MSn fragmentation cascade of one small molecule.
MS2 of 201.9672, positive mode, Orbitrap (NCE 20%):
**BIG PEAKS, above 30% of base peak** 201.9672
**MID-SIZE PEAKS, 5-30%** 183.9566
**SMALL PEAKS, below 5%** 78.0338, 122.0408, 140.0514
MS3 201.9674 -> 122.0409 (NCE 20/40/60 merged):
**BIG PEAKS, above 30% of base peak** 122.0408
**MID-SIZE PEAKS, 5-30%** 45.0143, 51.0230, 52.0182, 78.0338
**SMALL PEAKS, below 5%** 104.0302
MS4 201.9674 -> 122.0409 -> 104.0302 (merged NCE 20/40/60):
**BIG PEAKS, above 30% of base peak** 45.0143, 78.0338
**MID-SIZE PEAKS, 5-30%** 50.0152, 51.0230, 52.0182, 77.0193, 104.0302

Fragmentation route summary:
C5H6BBrNO2+ -(BrH)-> C5H5BNO2+ -(H2O)-> C5H3BNO+
Question: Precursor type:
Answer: [M+H]+
Question: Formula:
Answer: C5H5BBrNO2
Question: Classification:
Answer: Halopyridines
Question: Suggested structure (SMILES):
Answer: OB(O)c1ccc(Br)nc1
